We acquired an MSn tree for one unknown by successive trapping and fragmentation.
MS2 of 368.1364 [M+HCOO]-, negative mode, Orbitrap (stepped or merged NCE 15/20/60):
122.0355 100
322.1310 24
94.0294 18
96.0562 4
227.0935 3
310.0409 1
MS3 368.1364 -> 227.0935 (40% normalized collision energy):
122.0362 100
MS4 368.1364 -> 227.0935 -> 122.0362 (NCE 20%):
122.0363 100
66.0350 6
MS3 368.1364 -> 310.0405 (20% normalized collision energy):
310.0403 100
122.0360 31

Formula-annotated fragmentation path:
C18H18N5O4- -(C6H7NO3)-> C12H11N4O- -(C7H7N)-> C5H4N3O-
Assigned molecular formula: C17H17N5O2. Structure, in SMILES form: Cc1cn[nH]c1NC(=O)Nc1ccc(Cn2ccccc2=O)cc1.
